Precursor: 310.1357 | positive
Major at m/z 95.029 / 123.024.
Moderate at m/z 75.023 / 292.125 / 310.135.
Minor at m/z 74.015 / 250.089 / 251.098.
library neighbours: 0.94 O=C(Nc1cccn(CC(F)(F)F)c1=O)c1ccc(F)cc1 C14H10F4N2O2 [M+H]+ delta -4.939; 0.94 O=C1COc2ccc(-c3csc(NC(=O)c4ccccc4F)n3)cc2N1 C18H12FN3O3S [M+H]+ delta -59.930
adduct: [M+H]+
candidate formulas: C18H16FN3O (+2.2 ppm), C10H20FN5O3S (+4.3 ppm), C18H19N3S (-5.0 ppm), C14H25Cl2NO2 (+7.1 ppm), C11H21FN3O4P (+9.9 ppm); 33 CHNOPSFCl formulas within 10 ppm
formula: C18H16FN3O
fragments: 292.125 C18H15FN3+, 123.024 C7H4FO+, 95.029 C6H4F+, 75.023 C6H3+
neutral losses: H2O (water) to 292.125
smiles: Cc1ccc(-n2cc(C)cn2)c(NC(=O)c2ccccc2F)c1
name: 2-fluoro-N-[5-methyl-2-(4-methyl-1H-pyrazol-1-yl)phenyl]benzamide
instrument: Bruker timsTOF Pro 2
collision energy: stepped 20/40/60 eV
ccs: 171.6
